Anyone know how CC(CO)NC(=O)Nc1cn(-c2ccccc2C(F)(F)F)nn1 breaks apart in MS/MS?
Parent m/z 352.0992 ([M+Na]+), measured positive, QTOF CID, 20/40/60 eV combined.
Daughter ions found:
72.0456 5 C3H6NO+
109.0458 4
124.0379 100 C4H7NNaO2+
143.0924 4
162.0900 11
223.0464 55
304.0877 4
324.0918 6
352.1010 72 C13H14F3N5NaO2+
